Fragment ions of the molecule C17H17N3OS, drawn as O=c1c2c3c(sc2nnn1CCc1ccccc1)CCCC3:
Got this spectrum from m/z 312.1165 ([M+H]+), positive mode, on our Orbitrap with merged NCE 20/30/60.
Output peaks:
strong (>30%): 312.1163 [C17H18N3OS+] 105.0694 [C8H9+]
medium (5-30%): 266.0994 208.0535 [C9H10N3OS+] 180.0474 109.0756 103.0538 [C8H7+] 95.0487 91.0537 [C7H7+] 79.0538 [C6H7+]
weak (<5%): 204.0452 123.0237 110.0596
